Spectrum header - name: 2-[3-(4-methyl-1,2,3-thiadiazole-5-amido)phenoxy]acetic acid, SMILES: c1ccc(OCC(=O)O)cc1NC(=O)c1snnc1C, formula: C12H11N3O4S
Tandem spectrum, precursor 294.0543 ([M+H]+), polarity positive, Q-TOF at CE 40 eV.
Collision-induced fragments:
mz_array = np.array([77.039, 80.050, 90.034, 92.050, 98.990, 101.017, 108.045, 109.028, 118.029, 118.065, 120.045, 146.035, 146.060, 148.040, 162.038, 179.040])
intensity_array = np.array([87, 56, 259, 76, 86, 1000, 84, 74, 287, 68, 225, 66, 166, 322, 59, 80])
